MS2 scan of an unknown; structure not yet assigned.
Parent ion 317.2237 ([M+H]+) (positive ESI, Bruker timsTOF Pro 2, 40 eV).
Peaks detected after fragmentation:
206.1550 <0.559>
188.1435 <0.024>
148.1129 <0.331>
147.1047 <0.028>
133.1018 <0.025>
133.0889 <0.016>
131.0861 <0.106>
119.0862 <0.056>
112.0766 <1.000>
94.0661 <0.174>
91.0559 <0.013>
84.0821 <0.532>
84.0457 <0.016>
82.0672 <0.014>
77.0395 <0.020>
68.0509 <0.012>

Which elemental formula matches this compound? C19H28N2O2. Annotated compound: 2-(2,5-dimethylphenyl)-5-methyl-4-(piperidine-4-carbonyl)morpholine. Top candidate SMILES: Cc1ccc(C)c(C2CN(C(=O)C3CCNCC3)C(C)CO2)c1.
